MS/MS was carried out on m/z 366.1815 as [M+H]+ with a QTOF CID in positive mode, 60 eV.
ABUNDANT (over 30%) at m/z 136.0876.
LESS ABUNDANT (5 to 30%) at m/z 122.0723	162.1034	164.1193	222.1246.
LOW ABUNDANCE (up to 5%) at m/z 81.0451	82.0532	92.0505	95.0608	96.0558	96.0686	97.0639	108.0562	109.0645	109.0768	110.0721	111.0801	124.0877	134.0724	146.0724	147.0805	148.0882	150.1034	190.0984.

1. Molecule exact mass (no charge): 365.1739
2. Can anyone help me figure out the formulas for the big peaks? 164.1193 C9H14N3+, 162.1034 C9H12N3+, 136.0876 C7H10N3+
3. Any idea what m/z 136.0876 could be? C7H10N3+
4. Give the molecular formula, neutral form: C21H23N3O3
5. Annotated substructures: ester, methoxy, benzene ring
6. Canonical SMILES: COC(=O)C1CCc2nnc(C(C)Oc3ccc4ccccc4c3)n2CC1
